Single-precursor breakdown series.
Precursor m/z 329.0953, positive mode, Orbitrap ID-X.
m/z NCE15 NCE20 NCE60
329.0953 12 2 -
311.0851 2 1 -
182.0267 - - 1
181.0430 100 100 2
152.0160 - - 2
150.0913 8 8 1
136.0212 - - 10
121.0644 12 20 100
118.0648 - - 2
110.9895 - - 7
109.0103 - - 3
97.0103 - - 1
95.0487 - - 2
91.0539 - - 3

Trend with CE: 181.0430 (C8H9N2OS+) dominant early, 121.0644 (C8H9O+) dominant late.
Adduct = [M+H]+
Fragments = 181.0430 C8H9N2OS+, 121.0644 C8H9O+
Formula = C17H16N2O3S
Smiles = c1cc(CC(=O)NCc2cc(-c3cccs3)on2)ccc1OC
